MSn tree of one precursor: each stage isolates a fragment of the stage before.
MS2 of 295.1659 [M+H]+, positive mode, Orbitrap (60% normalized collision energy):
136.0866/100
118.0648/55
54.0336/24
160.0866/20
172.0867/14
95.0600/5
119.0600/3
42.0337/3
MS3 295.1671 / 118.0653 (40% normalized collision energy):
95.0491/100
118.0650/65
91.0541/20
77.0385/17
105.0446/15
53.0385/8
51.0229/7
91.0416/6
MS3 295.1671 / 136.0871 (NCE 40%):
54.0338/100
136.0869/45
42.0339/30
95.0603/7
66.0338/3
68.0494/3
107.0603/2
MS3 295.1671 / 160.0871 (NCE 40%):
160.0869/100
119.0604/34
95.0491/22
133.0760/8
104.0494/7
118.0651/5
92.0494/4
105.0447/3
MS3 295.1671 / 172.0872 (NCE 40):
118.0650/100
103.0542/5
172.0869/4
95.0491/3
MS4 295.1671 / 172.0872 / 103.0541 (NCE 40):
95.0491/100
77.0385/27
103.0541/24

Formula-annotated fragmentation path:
C16H19N6+, minus C9H9N3 gives C7H10N3+
C16H19N6+, minus C7H9N3 gives C9H10N3+
C16H19N6+, minus C6H9N3 gives C10H10N3+
Q: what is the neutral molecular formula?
C16H18N6
Report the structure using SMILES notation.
Cc1cc(NCc2nnc(-c3ccccc3)n2C)nc(C)n1
